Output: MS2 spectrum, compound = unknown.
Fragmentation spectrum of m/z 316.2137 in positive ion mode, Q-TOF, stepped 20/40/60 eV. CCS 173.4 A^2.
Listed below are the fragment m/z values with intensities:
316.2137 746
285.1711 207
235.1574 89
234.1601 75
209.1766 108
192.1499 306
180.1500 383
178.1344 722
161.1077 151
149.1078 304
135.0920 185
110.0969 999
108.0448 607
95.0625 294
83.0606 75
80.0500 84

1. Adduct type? [M+H]+
2. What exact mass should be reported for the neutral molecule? 315.2059
3. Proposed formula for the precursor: C17H26N5O+
4. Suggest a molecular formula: C17H25N5O
5. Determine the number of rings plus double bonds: 8
6. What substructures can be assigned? amide; tertiary amine; piperidine; pyrazole
7. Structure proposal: Cc1cc[nH]c1C(=O)NCC1CCCN(C)C1c1ccnn1C
